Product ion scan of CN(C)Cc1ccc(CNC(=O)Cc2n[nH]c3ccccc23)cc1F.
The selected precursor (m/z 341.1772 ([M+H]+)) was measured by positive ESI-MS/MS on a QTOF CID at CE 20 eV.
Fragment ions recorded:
[131.0608,3.7], [138.0719,4.8], [164.0511,4.2], [166.1031,3.1], [268.1245,2.0], [278.1093,6.0], [296.1200,100.0], [341.1778,43.7]
CCS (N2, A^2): 172.3
